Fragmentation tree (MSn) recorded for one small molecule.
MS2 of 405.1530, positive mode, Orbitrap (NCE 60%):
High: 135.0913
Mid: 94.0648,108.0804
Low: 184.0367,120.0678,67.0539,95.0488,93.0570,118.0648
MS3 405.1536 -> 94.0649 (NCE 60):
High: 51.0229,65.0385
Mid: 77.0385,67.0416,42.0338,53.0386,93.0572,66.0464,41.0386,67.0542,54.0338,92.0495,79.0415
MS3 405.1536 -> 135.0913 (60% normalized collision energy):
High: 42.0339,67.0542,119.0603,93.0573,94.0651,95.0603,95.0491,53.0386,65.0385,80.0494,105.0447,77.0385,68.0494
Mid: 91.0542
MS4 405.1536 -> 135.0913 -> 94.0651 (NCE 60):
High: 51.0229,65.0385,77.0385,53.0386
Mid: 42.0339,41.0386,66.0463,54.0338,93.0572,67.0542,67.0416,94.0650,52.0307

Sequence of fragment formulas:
C20H20F3N4O2+ -(C14H12F3N3O2)-> C6H8N+
C20H20F3N4O2+ -(C12H9F3N2O2)-> C8H11N2+ -(C2H3N)-> C6H8N+
Adduct: [M+H]+
Formula: C20H19F3N4O2
Smiles: Cc1oc(-c2cccc(C(F)(F)F)c2)nc1C(=O)NC1CCCc2nn(C)cc21
